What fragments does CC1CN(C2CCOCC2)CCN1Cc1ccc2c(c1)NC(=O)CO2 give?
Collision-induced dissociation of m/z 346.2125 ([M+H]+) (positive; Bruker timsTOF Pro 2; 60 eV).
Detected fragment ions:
Dominant: 134.061,162.056. Intermediate: 77.039,79.054,106.066,132.045. Minor: 91.054,107.049.
Ion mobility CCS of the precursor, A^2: 192.0
